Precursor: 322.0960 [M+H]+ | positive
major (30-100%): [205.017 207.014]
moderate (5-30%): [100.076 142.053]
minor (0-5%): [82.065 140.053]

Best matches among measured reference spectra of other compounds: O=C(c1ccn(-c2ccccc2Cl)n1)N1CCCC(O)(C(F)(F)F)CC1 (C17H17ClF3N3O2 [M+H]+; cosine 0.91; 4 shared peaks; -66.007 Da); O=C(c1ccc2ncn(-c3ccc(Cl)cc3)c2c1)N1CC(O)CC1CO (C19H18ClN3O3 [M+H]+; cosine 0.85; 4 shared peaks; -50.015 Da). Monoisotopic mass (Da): 321.0880. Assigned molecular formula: C15H16ClN3O3. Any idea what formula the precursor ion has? C15H17ClN3O3+. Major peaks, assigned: 205.017 C10H6ClN2O+; 142.053 C9H6N2+; 100.076 C5H10NO+; 82.065 C5H8N+. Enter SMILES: N1(C(=O)c2ccn(-c3cccc(Cl)c3)n2)CC(O)CC1CO. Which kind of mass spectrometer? Bruker timsTOF Pro 2. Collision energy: 40 eV. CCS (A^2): 176.4.
